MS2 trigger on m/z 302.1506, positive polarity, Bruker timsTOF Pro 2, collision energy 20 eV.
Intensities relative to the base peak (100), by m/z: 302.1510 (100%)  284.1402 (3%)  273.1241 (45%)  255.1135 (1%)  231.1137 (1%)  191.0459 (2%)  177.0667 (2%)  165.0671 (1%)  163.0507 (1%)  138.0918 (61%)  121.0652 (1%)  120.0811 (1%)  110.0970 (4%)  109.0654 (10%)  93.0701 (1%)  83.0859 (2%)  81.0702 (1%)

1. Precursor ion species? [M+H]+
2. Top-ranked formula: C16H19N3O3
3. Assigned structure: O=C1COc2cc(NC(=O)C3CC34CCNCC4)ccc2N1
